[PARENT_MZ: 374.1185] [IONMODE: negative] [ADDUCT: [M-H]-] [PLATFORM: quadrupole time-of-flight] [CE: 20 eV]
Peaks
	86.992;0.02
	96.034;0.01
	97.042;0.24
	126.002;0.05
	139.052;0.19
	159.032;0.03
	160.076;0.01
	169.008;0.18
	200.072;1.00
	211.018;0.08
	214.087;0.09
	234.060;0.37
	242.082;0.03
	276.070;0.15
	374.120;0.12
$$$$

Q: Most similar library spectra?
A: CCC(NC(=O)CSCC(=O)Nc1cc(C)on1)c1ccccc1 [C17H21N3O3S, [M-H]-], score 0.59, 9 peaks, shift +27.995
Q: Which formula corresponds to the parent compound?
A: C18H21N3O4S
Q: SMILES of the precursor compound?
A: Cc1cc(NC(=O)CSCC(=O)N(Cc2cccc(O)c2)C2CC2)no1
